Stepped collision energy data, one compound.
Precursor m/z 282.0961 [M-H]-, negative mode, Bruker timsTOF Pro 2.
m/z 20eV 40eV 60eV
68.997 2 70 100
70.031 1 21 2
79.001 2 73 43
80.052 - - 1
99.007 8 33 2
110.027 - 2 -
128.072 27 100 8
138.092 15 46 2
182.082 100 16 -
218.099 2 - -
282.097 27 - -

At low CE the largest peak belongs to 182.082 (C9H12NO3-); by high CE, 68.997 (CF3-) is largest.
Q: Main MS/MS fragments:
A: 182.082 C9H12NO3-; 138.092 C8H12NO-; 128.072 C6H10NO2-; 99.007 C2H2F3O-; 79.001 C2HF2O-; 70.031 C3H4NO-; 68.997 CF3-
Q: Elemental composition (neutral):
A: C11H16F3NO4
Q: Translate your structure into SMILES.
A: CC1(C(=O)O)CCN(C(=O)CCOCC(F)(F)F)C1
